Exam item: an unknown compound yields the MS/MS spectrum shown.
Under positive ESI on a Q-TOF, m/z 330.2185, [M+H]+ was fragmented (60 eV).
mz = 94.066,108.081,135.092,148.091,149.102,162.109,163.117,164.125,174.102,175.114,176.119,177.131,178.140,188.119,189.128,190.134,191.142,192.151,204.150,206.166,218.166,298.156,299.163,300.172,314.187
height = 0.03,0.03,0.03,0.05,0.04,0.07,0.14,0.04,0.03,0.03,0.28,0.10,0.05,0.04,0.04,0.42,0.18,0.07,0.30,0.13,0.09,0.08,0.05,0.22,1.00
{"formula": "C19H27N3O2", "smiles": "CC(C)c1nc(N2CCOC(c3ccco3)C2)cc(C(C)(C)C)n1"}
